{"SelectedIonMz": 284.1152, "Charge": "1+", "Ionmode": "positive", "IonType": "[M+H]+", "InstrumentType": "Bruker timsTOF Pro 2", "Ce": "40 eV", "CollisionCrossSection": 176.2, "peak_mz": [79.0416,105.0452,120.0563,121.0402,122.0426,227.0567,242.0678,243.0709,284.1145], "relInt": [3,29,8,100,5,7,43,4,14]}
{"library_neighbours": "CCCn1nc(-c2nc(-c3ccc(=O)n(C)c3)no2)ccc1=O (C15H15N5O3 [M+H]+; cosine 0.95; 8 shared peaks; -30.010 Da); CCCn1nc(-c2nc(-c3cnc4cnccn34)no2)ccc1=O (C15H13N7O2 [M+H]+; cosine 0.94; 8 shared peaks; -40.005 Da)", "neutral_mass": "283.1069", "candidate_formulas": "C14H13N5O2 (+3.5 ppm), C9H14ClN9 (+6.6 ppm), C9H11F2N9 (-9.3 ppm); 22 CHNOPSFCl formulas within 10 ppm", "formula": "C14H13N5O2", "fragments": "242.0678 C11H8N5O2+; 121.0402 C6H5N2O+; 120.0563 C6H6N3+; 105.0452 C6H5N2+", "name": "2-propyl-6-[3-(pyridin-3-yl)-1,2,4-oxadiazol-5-yl]-2,3-dihydropyridazin-3-one", "smiles": "CCCn1nc(-c2nc(-c3cccnc3)no2)ccc1=O"}
